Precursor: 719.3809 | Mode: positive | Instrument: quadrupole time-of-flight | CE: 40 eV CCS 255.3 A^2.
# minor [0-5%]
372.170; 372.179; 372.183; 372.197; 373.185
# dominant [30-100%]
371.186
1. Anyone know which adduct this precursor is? [2M+Na]+
2. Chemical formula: C21H24N4O
